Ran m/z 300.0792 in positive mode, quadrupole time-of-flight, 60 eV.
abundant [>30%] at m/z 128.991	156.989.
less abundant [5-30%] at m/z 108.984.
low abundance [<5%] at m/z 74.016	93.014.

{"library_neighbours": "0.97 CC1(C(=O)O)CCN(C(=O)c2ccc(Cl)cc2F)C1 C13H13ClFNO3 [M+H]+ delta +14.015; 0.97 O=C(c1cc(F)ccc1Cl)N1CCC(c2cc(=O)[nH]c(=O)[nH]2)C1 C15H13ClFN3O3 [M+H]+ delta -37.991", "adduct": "[M+H]+", "formula": "C14H15ClFNO3", "fragments": "128.991 C6H3ClF+, 108.984 C6H2Cl+, 93.014 C6H2F+", "smiles": "O=C(NC1(C(=O)O)CCCCC1)c1cccc(F)c1Cl"}
